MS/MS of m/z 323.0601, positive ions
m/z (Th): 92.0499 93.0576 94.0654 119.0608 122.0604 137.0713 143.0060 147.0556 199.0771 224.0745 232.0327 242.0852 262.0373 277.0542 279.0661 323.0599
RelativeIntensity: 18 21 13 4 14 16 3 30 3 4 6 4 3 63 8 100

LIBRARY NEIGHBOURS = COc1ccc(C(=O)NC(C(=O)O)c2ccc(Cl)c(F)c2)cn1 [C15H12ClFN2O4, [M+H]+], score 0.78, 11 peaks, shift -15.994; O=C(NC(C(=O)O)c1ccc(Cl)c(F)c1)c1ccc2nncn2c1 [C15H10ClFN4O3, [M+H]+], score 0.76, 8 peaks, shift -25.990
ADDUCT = [M+H]+
FORMULA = C15H12ClFN2O3
FRAGMENTS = 277.0542 C14H11ClFN2O+; 242.0852 C14H11FN2O+; 147.0556 C8H7N2O+; 137.0713 C7H9N2O+; 122.0604 C7H8NO+; 94.0654 C6H8N+; 93.0576 C6H7N+; 92.0499 C6H6N+
RDBE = 10
SMILES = Cc1ccc(C(=O)NC(C(=O)O)c2ccc(Cl)c(F)c2)cn1
INSTRUMENT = Bruker timsTOF Pro 2
COLLISION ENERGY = stepped 20/40/60 eV
CCS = 182.1
